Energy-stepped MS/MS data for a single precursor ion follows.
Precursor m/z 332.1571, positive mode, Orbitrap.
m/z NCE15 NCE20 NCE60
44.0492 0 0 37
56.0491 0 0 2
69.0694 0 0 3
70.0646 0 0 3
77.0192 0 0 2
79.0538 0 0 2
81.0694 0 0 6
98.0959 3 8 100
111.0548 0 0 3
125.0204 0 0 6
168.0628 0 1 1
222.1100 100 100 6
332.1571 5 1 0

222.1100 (C10H15F3NO+) dominates at low energy and 98.0959 (C6H12N+) at high energy.
{"adduct": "[M+H]+", "fragments": "222.1100 C10H15F3NO+; 98.0959 C6H12N+; 44.0492 C2H6N+", "formula": "C15H20F3N3O2", "smiles": "Cc1cnc(OCC2CCCN(C(=O)CCC(F)(F)F)C2)nc1"}
